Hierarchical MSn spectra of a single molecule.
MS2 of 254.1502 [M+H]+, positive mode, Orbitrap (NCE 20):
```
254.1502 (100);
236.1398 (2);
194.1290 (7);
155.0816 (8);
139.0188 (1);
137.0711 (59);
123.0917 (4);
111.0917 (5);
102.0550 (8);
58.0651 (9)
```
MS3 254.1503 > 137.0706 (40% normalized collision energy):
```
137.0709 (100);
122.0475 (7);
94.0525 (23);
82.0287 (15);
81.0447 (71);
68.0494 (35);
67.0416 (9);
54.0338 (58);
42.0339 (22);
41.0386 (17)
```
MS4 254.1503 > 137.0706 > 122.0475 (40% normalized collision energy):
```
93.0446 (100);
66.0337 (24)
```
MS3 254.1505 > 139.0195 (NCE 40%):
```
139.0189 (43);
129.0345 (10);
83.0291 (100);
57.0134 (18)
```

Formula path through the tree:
C12H20N3O3+ -(C5H11NO2)-> C7H9N2O+ -(CH3)-> C6H6N2O+
Q: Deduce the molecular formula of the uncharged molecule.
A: C12H19N3O3
Q: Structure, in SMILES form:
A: CCc1cc(C(=O)N(CC)CCC(=O)O)n(C)n1
